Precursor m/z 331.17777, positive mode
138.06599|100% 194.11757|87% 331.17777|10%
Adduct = [M+H]+
Candidate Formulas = C11H28Cl2N6O (+1.0 ppm), C9H24ClFN8O2 (+3.1 ppm), C17H22N4O3 (+3.9 ppm); 18 CHNOPSFCl formulas within 5 ppm
Formula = C17H22N4O3
Fragments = 194.11757 C11H16NO2+, 138.06599 C6H8N3O+
Smiles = COc1cc2c(cc1OC)CN(C(=O)Nc1cc(C)nn1C)CC2
Instrument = Orbitrap ID-X
Collision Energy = NCE 20%
